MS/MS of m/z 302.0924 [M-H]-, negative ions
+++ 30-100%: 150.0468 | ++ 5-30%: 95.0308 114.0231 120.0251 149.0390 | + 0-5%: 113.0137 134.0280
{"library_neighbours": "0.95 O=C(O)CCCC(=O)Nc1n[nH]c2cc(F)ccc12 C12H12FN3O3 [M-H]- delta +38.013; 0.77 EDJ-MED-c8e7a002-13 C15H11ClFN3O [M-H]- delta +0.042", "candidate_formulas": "C13H13F4N3O (+0.7 ppm), C9H21NO8S (+2.9 ppm), C16H12F3N3 (+4.4 ppm), C9H20F2N3O2PS (+4.9 ppm); 45 CHNOPSFCl formulas within 10 ppm", "formula": "C13H13F4N3O", "rdbe": "7", "smiles": "CC(C)(CC(=O)Nc1n[nH]c2cc(F)ccc12)C(F)(F)F", "instrument": "Bruker timsTOF Pro 2", "collision_energy": "60 eV", "ccs": "160.6"}
